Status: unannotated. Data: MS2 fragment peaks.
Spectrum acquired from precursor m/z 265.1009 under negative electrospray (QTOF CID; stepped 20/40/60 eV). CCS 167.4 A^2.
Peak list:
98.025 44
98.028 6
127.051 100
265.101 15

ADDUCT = [M-H]-
NEUTRAL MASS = 266.1089
PRECURSOR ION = C13H17N2O2S-
FRAGMENTS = 127.051 C5H7N2O2-, 98.025 C4H4NO2-
FORMULA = C13H18N2O2S
RDBE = 6
GROUPS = amide, lactam, thiophene
SMILES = Cc1cc(C(C)NC(=O)C2CNC(=O)C2)c(C)s1
